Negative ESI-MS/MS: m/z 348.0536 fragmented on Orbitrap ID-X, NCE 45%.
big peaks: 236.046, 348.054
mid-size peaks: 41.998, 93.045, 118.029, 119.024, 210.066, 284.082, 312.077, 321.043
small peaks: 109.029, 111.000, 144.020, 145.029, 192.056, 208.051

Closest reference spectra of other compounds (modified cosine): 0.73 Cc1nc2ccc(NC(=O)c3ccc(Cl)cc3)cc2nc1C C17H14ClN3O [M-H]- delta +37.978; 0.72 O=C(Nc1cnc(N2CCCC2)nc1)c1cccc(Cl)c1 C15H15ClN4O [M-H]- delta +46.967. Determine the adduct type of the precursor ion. [M-H]-. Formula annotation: C19H12ClN3O2. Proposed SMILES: c1cccc2oc(-c3cncc(NC(=O)c4cccc(Cl)c4)c3)nc12. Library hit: N-[5-(1,3-benzoxazol-2-yl)pyridin-3-yl]-3-chlorobenzamide.
